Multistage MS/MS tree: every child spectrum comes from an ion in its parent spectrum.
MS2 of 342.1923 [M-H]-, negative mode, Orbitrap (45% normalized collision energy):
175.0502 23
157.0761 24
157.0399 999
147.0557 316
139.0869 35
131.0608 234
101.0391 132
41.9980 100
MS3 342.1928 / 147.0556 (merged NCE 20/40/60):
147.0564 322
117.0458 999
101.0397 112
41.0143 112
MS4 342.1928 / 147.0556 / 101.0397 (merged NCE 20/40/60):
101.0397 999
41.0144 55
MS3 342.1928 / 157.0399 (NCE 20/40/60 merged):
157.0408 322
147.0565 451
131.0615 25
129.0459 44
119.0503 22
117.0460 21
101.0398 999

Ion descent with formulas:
C18H24N5O2-, minus C10H17N3O gives C8H7N2O-, minus H2N2O gives C8H5-
C18H24N5O2-, minus C9H19N3O gives C9H5N2O-
Q: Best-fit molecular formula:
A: C18H25N5O2
Q: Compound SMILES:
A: CN(C)C(=O)N1CCN(C(=O)Cc2[nH]nc3ccccc23)C(C)(C)C1
